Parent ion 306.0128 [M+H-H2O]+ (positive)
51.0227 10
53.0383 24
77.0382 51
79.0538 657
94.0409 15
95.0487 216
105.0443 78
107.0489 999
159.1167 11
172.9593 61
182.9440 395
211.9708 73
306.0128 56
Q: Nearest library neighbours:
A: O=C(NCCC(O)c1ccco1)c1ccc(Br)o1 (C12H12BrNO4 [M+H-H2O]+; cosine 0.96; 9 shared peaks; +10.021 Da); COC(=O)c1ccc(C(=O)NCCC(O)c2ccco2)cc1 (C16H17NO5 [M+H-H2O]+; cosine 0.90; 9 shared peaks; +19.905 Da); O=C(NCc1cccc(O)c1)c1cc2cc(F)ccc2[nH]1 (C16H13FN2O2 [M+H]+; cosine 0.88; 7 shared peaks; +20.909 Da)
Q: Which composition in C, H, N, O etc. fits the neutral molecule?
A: C14H14BrNO3
Q: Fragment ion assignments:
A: 182.9440 C7H4BrO+; 107.0489 C7H7O+; 79.0538 C6H7+
Q: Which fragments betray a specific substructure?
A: 77.0382 = phenyl
Q: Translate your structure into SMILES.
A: O=C(NCCC(O)c1ccoc1)c1cccc(Br)c1
Q: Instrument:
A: Orbitrap ID-X
Q: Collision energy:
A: stepped or merged NCE 20/30/60
